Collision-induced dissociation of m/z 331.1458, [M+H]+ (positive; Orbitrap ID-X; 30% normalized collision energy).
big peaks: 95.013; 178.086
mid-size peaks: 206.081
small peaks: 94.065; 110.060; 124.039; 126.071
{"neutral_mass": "330.1380", "precursor_ion": "C18H20FN2O3+", "formula": "C18H19FN2O3", "groups": "amide; benzene ring; piperidine; furan; aryl fluoride", "smiles": "CN(C(=O)C1CCN(C(=O)c2ccoc2)CC1)c1ccccc1F"}
